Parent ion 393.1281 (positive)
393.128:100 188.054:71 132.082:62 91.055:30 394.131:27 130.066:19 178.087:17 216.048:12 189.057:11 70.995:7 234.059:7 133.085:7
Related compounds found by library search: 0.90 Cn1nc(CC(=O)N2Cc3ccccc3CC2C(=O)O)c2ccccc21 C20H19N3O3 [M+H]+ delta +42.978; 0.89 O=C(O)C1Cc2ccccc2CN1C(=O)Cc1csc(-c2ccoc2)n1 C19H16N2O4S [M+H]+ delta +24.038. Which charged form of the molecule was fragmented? [M+H]+. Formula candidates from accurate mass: C16H19F3N2O6 (+3.3 ppm), C22H20N2O3S (+3.5 ppm), C12H21F4N4O4P (-7.2 ppm), C14H27ClF2N2O2S2 (+9.6 ppm); 161 CHNOPSFCl formulas within 10 ppm. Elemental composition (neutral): C22H20N2O3S. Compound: 2-[2-(2-benzyl-1,3-thiazol-4-yl)acetyl]-1,2,3,4-tetrahydroisoquinoline-4-carboxylic acid. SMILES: O=C(O)C1CN(C(=O)Cc2csc(Cc3ccccc3)n2)Cc2ccccc21. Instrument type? Bruker timsTOF Pro 2. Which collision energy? stepped 20/40/60 eV. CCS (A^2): 192.2.
